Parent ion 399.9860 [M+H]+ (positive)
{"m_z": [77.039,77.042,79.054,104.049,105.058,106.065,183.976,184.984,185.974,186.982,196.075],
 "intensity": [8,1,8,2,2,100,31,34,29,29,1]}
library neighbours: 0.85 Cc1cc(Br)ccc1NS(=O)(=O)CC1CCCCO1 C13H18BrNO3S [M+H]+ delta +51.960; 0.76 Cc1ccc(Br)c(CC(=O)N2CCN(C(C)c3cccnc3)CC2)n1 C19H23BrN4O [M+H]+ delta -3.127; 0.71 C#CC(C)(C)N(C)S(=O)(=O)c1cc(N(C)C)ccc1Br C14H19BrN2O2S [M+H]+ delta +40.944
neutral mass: 398.9776
formula: C15H14BrNO5S
precursor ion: C15H15BrNO5S+
smiles: COc1ccc(C(=O)O)cc1S(=O)(=O)Nc1ccc(C)cc1Br
instrument: Bruker timsTOF Pro 2
collision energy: 60 eV
ccs: 177.1
